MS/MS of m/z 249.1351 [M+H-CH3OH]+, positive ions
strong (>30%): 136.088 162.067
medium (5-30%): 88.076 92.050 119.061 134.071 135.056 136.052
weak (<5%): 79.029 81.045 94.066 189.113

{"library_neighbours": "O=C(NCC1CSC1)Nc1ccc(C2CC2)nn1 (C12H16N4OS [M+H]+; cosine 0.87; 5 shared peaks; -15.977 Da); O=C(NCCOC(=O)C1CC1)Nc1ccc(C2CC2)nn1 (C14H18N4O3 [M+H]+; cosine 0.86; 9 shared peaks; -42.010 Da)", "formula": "C13H20N4O3", "fragments": "162.067 C8H8N3O+; 136.088 C7H10N3+; 136.052 C6H6N3O+; 119.061 C7H7N2+; 88.076 C4H10NO+", "smiles": "COC(OC)C(C)NC(=O)Nc1ccc(C2CC2)nn1", "instrument": "Bruker timsTOF Pro 2", "collision_energy": "40 eV", "ccs": "168.1"}
